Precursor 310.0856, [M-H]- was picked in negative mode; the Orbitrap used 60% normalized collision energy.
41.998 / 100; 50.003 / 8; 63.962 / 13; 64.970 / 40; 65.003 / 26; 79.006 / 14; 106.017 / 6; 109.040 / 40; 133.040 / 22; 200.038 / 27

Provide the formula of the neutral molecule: C13H17N3O4S. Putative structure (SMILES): CC(C)CNS(=O)(=O)c1ccc(-c2nnc(C3CC3)o2)o1. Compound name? 5-(5-CYCLOPROPYL-1,3,4-OXADIAZOL-2-YL)-N-(2-METHYLPROPYL)FURAN-2-SULFONAMIDE.
